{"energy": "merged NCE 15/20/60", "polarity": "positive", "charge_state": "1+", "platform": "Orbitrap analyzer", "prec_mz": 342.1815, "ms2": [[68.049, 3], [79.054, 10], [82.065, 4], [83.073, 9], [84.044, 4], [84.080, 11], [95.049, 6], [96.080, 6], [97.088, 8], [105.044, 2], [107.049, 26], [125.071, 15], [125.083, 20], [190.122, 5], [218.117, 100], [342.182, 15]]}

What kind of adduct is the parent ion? [M+H]+
Composition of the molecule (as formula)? C19H23N3O3
Enter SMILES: Cc1cc(OC2CCCN(C(=O)COc3ccccc3)C2)nc(C)n1
